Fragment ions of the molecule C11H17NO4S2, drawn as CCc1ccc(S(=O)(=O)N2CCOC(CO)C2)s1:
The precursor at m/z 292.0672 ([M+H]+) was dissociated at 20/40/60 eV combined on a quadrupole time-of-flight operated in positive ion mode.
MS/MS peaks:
77.039;182 / 99.027;552 [C5H7S+] / 100.076;195 [C5H10NO+] / 113.042;256 [C6H9S+] / 127.022;198 / 174.989;1000 [C6H7O2S2+] / 218.031;290 [C8H12NO2S2+] / 292.068;186 [C11H18NO4S2+]
CCS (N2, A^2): 159.2
